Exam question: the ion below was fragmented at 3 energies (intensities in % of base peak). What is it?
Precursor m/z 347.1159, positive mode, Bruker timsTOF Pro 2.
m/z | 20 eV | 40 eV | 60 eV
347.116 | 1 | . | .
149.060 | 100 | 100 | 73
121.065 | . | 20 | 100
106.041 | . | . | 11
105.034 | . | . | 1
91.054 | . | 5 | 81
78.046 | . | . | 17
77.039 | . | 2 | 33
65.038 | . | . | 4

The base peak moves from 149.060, C9H9O2+, at the lowest energy to 121.065, C8H9O+, at the highest.
1. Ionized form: [M+H]+
2. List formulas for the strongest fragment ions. 149.060 C9H9O2+; 121.065 C8H9O+; 91.054 C7H7+; 78.046 C6H6+; 77.039 C6H5+
3. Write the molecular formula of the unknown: C18H19ClN2O3
4. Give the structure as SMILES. c1ccc(C(=O)NCCNC(=O)c2ccc(OC)cc2C)c(Cl)c1
5. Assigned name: 2-chloro-N-{2-[(4-methoxy-2-methylphenyl)formamido]ethyl}benzamide
